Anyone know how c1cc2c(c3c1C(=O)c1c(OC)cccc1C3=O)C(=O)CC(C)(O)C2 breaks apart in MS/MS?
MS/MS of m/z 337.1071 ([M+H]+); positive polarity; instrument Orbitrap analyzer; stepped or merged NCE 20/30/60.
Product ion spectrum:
intense, > 30 %: m/z 319.0965 [C20H15O4+]; 337.1070 [C20H17O5+]
moderate, 5–30 %: m/z 202.0778; 231.0806 [C17H11O+]; 247.0756 [C17H11O2+]; 248.0832 [C17H12O2+]; 273.0914 [C19H13O2+]; 275.0706 [C18H11O3+]; 276.0783 [C18H12O3+]; 291.1018 [C19H15O3+]; 295.0967 [C18H15O4+]
faint, ≤ 5 %: m/z 230.0729 [C17H10O+]; 238.0628 [C15H10O3+]; 258.0676 [C18H10O2+]; 259.0754 [C18H11O2+]; 277.0861 [C18H13O3+]
